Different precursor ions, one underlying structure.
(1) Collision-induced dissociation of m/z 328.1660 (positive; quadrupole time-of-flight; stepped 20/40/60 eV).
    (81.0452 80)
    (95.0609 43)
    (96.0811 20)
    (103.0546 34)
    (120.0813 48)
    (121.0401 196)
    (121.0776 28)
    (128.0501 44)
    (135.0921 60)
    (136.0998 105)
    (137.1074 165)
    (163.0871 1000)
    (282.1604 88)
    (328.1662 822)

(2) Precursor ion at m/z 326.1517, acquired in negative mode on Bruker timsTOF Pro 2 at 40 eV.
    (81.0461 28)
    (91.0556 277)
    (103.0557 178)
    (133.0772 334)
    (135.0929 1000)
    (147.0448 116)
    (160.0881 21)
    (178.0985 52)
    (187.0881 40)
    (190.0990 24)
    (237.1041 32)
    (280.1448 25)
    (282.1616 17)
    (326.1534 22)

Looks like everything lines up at 327.1587 from 328.1660 as [M+H]+; 327.1590 from 326.1517 as [M-H]- neutral.
Question: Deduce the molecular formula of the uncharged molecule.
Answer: C18H21N3O3
Question: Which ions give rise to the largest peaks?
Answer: from the [M+H]+ precursor, 282.1604 C17H20N3O+; 163.0871 C9H11N2O+; 137.1074 C8H13N2+; 136.0998 C8H12N2+; 121.0401 C6H5N2O+
Question: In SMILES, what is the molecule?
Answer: CC1CCn2ncc(C(=O)NC(Cc3ccccc3)C(=O)O)c2C1
